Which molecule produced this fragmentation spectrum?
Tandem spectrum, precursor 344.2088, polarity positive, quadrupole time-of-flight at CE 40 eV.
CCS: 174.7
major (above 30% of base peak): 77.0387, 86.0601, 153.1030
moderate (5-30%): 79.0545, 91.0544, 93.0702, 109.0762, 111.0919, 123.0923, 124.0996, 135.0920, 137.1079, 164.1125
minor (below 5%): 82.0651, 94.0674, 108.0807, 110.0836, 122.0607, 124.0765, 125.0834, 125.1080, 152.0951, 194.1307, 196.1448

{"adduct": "[M+H]+", "neutral_mass": "343.2008", "precursor_ion": "C18H26N5O2+", "fragments": "153.1030 C8H13N2O+, 111.0919 C6H11N2+, 91.0544 C7H7+, 86.0601 C4H8NO+, 77.0387 C6H5+", "formula": "C18H25N5O2", "rdbe": "9", "groups": "amide, morpholine, pyrazole, alkyne", "smiles": "C#CCCC1(CCC(=O)N2CCOCC2c2c(C)nn(C)c2C)N=N1", "name": "3-[3-(but-3-yn-1-yl)-3H-diazirin-3-yl]-1-[3-(1,3,5-trimethyl-1H-pyrazol-4-yl)morpholin-4-yl]propan-1-one"}
